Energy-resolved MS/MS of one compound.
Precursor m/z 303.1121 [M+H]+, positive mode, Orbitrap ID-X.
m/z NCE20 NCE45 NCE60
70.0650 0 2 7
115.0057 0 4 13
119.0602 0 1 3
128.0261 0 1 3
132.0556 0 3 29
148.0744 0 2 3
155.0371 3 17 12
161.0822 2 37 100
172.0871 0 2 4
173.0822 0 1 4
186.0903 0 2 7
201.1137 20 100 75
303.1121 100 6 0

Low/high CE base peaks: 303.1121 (C14H16ClN6+) / 161.0822 (C8H9N4+).
Note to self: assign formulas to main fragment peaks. 201.1137 C11H13N4+, 161.0822 C8H9N4+, 155.0371 C7H8ClN2+, 132.0556 C7H6N3+, 115.0057 C4H4ClN2+. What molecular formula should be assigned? C14H15ClN6. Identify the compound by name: 4-chloro-1-[(1-{7-methyl-7H-pyrrolo[2,3-d]pyrimidin-4-yl}azetidin-3-yl)methyl]-1H-pyrazole. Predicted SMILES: Cn1ccc2c(N3CC(Cn4cc(Cl)cn4)C3)ncnc21.
